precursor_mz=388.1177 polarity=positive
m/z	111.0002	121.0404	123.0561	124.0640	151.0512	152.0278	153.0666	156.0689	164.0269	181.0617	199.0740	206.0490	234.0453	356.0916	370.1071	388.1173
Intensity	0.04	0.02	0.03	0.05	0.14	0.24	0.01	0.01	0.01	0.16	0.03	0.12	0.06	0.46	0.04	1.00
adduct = [M+H]+
formula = C18H18ClN5O3
precursor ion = C18H19ClN5O3+
smiles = COCCn1nc(C(=O)Nc2cnn(-c3cccc(Cl)c3)c2C)ccc1=O
name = N-[1-(3-chlorophenyl)-5-methyl-1H-pyrazol-4-yl]-1-(2-methoxyethyl)-6-oxo-1,6-dihydropyridazine-3-carboxamide
instrument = Bruker timsTOF Pro 2
collision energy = stepped 20/40/60 eV
ccs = 198.4
